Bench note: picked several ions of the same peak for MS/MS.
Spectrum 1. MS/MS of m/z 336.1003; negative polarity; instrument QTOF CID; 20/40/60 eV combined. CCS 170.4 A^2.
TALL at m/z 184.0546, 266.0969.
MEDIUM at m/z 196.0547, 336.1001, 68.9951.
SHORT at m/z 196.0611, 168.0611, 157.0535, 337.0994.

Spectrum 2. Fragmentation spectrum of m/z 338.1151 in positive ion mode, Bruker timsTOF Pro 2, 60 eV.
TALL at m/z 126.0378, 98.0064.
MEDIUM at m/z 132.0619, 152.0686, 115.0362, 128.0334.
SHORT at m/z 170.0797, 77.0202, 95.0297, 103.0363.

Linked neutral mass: 337.1076 from 336.1003 as [M-H]-; 337.1078 from 338.1151 as [M+H]+
formula: C13H18F3N3O2S
fragments: from the [M-H]- precursor, 266.0969 C12H16N3O2S-, 196.0547 C8H10N3OS-, 184.0546 C7H10N3OS-, 68.9951 CF3-
smiles: OC1(C(F)(F)F)CCN(C(=O)NC(CC)c2nccs2)CC1
